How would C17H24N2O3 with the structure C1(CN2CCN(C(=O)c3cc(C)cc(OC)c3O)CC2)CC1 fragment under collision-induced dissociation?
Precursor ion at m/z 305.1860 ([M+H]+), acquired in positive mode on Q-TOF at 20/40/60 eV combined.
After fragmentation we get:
intense, over 30%: 141.1391 [C8H17N2+], 165.0552 [C9H9O3+]
moderate, 5 to 30%: 77.0389 [C6H5+], 79.0546 [C6H7+], 91.0545 [C7H7+], 94.0417 [C6H6O+], 107.0496 [C7H7O+], 122.0366 [C7H6O2+], 150.0315 [C8H6O3+], 305.1864 [C17H25N2O3+]
CCS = 176.4
